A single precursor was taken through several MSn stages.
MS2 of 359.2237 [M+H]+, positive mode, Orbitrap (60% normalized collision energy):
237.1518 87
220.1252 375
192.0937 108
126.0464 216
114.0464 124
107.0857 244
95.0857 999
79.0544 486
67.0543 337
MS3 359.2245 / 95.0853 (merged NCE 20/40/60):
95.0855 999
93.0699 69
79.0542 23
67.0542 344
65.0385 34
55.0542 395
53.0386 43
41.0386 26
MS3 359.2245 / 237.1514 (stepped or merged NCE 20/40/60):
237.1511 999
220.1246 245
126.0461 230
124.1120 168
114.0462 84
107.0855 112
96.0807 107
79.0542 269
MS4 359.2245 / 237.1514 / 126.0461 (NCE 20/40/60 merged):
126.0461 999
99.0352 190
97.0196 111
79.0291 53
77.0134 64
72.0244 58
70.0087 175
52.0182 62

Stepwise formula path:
C20H28FN4O+, minus C13H17FN4O gives C7H11+
C20H28FN4O+, minus C8H10O gives C12H18FN4+, minus C7H13N gives C5H5FN3+
Which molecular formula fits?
C20H27FN4O
Resolved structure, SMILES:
C1CCN(c2cc(F)ncn2)C2CCCC12NC(=O)C1CC2CCCC21
